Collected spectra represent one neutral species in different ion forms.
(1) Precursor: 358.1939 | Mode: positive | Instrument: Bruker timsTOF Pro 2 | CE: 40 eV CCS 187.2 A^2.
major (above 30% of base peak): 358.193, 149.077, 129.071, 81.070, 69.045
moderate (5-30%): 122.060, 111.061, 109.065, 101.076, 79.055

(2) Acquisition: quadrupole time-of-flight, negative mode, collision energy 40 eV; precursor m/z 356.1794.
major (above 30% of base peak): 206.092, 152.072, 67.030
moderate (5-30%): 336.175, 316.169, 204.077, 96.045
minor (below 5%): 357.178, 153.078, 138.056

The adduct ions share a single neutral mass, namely 357.1866 from 358.1939 as [M+H]+, 357.1867 from 356.1794 as [M-H]-.
- Elemental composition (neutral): C17H25F2N3O3
- Label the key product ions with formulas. from the [M-H]- precursor, 336.175 C17H23FN3O3-, 316.169 C17H22N3O3-, 206.092 C10H12N3O2-, 96.045 C5H6NO-, 67.030 C3H3N2-
- Any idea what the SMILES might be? CC(F)(F)C1(C(=O)NC2CC(Cn3ccnc3)CC2O)CCOCC1
